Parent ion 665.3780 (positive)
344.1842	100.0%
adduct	[2M+Na]+
formula	C18H27NO4
precursor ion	C36H54N2NaO8+
instrument	Bruker timsTOF Pro 2
collision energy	40 eV
ccs	261.3
